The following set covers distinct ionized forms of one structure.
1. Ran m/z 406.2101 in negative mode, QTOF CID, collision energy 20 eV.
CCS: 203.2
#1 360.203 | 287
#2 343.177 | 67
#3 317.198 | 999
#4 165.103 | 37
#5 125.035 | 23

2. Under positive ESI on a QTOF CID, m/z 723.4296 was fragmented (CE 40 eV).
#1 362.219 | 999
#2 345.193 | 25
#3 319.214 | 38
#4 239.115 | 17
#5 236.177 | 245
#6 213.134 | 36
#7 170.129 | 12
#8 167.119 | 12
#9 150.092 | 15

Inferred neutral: 361.2119 from 406.2101 as [M+HCOO]-, 361.2112 from 723.4296 as [2M+H]+
1. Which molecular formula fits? C18H27N5O3
2. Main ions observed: from the [M+HCOO]- precursor, 360.203 C18H26N5O3-; 343.177 C18H23N4O3-; 317.198 C17H25N4O2-; 165.103 C9H13N2O-
3. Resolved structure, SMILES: O=C(c1cc(CC(C)C)c[nH]1)N1CC(N(C)C(=O)C2(NC(N)=O)CC2)C1
